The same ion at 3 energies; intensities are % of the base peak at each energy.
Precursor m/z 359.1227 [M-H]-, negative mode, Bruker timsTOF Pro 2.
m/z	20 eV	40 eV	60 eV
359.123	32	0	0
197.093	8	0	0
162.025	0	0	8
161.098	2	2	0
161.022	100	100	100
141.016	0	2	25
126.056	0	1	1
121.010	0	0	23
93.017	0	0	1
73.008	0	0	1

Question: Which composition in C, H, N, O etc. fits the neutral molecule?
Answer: C16H19F3N2O4
Question: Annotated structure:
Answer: c1cc(OCCNC(=O)CN2CCCC2C(=O)O)ccc1C(F)(F)F
